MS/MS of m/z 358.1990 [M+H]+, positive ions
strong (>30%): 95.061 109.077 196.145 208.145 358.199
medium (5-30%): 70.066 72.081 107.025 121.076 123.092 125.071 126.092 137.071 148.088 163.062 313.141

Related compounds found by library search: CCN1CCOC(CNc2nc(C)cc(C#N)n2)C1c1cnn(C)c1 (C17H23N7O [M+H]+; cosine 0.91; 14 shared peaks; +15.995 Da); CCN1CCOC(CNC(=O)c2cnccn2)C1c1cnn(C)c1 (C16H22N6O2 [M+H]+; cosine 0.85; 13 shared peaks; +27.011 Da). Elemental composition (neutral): C17H23N7O2. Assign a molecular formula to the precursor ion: C17H24N7O2+. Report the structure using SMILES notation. CCN1CCOC(CNc2ncnc3onc(C)c23)C1c1cnn(C)c1. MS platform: Bruker timsTOF Pro 2. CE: 20/40/60 eV combined. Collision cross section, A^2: 186.5.
